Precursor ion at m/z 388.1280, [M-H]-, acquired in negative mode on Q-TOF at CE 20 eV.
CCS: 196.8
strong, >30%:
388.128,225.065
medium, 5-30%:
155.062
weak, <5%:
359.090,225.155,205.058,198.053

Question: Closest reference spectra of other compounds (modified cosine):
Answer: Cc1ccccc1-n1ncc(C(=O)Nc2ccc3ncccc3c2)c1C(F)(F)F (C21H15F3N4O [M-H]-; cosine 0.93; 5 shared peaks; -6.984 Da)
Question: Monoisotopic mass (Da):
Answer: 389.1351
Question: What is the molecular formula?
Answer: C20H18F3N3O2
Question: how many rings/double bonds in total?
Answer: 12
Question: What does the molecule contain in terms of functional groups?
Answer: amide; benzene ring; pyrazole; trifluoromethyl
Question: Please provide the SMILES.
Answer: CCOc1ccc(NC(=O)c2cnn(-c3ccccc3C)c2C(F)(F)F)cc1
Question: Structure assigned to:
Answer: N-(4-ethoxyphenyl)-1-(2-methylphenyl)-5-(trifluoromethyl)-1H-pyrazole-4-carboxamide
